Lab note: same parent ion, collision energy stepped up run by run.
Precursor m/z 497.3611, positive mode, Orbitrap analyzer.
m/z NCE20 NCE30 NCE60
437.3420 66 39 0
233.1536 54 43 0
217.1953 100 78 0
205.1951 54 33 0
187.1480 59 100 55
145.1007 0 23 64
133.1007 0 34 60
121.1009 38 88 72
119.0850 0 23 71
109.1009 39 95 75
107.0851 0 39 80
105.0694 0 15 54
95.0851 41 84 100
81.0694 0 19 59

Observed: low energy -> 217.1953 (C16H25+) base peak; high energy -> 95.0851 (C7H11+) base peak.
adduct: [M+H-H2O]+
fragments: 437.3420 C30H45O2+, 233.1536 C15H21O2+, 217.1953 C16H25+, 205.1951 C15H25+, 187.1480 C14H19+, 145.1007 C11H13+, 133.1007 C10H13+, 121.1009 C9H13+
formula: C32H50O5
name: 3-O-acetyl-11-hydroxy-beta-boswellic acid
smiles: CC(=O)OC1CCC2(C)C(CCC3(C)C2C(O)C=C2C4C(C)C(C)CCC4(C)CCC23C)C1(C)C(=O)O
